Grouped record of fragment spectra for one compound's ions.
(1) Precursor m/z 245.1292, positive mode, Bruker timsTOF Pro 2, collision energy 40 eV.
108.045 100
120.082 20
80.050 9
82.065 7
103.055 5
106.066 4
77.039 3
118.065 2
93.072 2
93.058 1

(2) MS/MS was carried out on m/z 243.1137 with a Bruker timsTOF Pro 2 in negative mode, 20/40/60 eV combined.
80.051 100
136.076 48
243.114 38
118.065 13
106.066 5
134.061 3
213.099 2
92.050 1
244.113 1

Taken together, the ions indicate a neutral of 244.1219 from 245.1292 as [M+H]+, 244.1210 from 243.1137 as [M-H]-.
Formula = C14H16N2O2
Fragments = from the [M+H]+ precursor, 120.082 C8H10N+; 108.045 C6H6NO+; 103.055 C8H7+; 82.065 C5H8N+; 80.050 C5H6N+
Smiles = Cc1[nH]ccc1C(=O)Nc1ccc(CCO)cc1
